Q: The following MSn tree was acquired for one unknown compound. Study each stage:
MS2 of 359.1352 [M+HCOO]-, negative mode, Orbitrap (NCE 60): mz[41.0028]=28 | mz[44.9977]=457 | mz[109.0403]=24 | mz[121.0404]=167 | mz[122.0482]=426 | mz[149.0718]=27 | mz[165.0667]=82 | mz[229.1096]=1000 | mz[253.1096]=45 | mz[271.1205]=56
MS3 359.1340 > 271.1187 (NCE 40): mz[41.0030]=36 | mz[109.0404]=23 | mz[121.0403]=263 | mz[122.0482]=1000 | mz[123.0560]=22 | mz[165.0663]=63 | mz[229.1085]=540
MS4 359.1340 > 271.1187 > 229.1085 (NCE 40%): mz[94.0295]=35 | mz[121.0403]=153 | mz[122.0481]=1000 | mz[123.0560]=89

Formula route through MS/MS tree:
C17H19N4O5- -(C3H4O3)-> C14H15N4O2- -(C2H2O)-> C12H13N4O-
Question: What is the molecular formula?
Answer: C16H18N4O3
Question: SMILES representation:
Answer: CC(=O)Nc1ccc(Oc2ccc(NC(C)=O)c(N)c2)cc1N
